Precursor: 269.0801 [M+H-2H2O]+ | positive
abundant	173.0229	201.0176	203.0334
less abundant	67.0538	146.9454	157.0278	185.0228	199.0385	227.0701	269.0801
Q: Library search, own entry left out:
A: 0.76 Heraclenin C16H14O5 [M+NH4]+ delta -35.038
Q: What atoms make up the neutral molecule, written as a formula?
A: C16H16O6
Q: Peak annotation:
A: 203.0334 C11H7O4+; 201.0176 C11H5O4+; 173.0229 C10H5O3+
Q: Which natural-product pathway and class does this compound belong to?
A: Shikimates and Phenylpropanoids > Coumarins > Furocoumarins
Q: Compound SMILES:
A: CC(C)(O)C(O)COc1c2occc2cc2ccc(=O)oc12
Q: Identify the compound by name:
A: Heraclenol
Q: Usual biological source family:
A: Rutaceae
Q: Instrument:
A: Orbitrap ID-X
Q: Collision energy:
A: NCE 30%
